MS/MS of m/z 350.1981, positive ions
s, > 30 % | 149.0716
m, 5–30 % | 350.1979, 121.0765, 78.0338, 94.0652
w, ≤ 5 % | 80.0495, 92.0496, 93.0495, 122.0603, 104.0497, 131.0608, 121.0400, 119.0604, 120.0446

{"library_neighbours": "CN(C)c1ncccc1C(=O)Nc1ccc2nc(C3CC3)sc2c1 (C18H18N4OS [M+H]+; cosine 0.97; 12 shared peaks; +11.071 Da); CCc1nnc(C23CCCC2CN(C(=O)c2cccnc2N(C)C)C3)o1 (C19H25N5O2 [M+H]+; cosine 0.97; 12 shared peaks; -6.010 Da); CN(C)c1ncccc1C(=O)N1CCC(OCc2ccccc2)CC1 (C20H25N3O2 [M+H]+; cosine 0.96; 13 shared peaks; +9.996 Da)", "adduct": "[M+H]+", "candidate_formulas": "C20H23N5O (+1.6 ppm), C12H27N7O3S (+3.5 ppm), C19H28ClN3O (-3.6 ppm), C16H29ClFN3O2 (-6.9 ppm), C14H27F4NO4 (+9.2 ppm); 30 CHNOPSFCl formulas within 10 ppm", "formula": "C20H23N5O", "smiles": "CN(C)c1ncccc1C(=O)N1CCCN(c2ccccc2C#N)CC1", "instrument": "Bruker timsTOF Pro 2", "collision_energy": "20/40/60 eV combined", "ccs": "178.0"}
